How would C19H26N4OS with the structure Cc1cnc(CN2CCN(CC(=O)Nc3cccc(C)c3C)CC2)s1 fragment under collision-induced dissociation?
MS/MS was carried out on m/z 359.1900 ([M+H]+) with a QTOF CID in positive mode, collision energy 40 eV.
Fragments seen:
high (> 30 %) at m/z 98.0843, 111.0922, 160.0765.
mid (5–30 %) at m/z 97.0763, 112.0217, 186.0923, 210.1065, 260.1767.
Collision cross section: 192.1
